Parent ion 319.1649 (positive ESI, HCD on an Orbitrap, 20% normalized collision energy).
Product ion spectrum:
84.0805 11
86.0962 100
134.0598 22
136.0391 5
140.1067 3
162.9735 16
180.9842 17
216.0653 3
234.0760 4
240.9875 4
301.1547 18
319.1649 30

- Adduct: [M+H]+
- Formula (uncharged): C17H22N2O4
- Can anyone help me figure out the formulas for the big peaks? 301.1547 C17H21N2O3+, 136.0391 C7H6NO2+, 134.0598 C8H8NO+, 86.0962 C5H12N+, 84.0805 C5H10N+
- Annotated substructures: carboxylic acid; amide; lactam; benzene ring
- SMILES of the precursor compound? Cc1ccc(NC(=O)C2CC(=O)N(CC(C)C)C2)cc1C(=O)O
